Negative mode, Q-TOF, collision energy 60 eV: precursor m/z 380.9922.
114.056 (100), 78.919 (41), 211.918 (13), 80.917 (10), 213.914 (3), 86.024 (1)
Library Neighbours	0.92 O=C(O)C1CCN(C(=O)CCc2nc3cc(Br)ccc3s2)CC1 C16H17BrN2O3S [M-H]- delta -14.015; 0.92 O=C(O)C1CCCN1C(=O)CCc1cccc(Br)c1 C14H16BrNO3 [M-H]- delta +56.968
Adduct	[M-H]-
Formula	C15H15BrN2O3S
Fragments	211.918 C7H3BrNS-, 114.056 C5H8NO2-, 78.919 Br-
Diagnostic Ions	78.919 = bromide
Smiles	O=C(CCc1nc2cc(Br)ccc2s1)N1CCCC1C(=O)O
